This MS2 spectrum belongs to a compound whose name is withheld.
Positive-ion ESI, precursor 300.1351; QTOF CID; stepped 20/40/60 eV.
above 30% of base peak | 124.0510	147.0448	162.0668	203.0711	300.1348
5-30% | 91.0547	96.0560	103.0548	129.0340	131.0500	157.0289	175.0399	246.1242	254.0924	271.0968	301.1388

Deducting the [M+H]+ adduct from the precursor gives 300.1351 - 1.0073 = 299.1278 Da.
30 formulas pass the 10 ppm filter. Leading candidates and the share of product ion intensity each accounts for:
C9H17N9OS +0.5 ppm, 95%
C16H17N3O3 +2.8 ppm, 95%
C11H18ClN7O +5.6 ppm, 90%
C10H18N7O2P +6.2 ppm, 91%
C9H14FN9O2 +7.9 ppm, 70%
Candidate C16H17N3O3 preferred (+2.8 ppm, RDBE 10); candidates such as C9H17N9OS achieve the same coverage only with more heteroatom kinds.
Working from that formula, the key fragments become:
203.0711 C12H11O3+, loss of C4H7N3
175.0399 C10H7O3+, loss of C6H11N3
162.0668 C8H8N3O+, loss of C8H10O2
147.0448 C9H7O2+, loss of C7H11N3O
124.0510 C5H6N3O+, loss of C11H12O2
Putative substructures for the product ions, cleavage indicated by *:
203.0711 *C(=O)C1=Cc2cccc(OCC)c2OC1
175.0399 *Oc1cccc2c1OCC(C(*)=O)=C2
162.0668 *C=C(C*)C(=O)Nc1cnn(C)c1
147.0448 *Oc1cccc2c1OCC(*)=C2
Verdict: 8-ethoxy-N-(1-methyl-1H-pyrazol-4-yl)-2H-chromene-3-carboxamide, formula C16H17N3O3, SMILES CCOc1cccc2c1OCC(C(=O)Nc1cnn(C)c1)=C2.
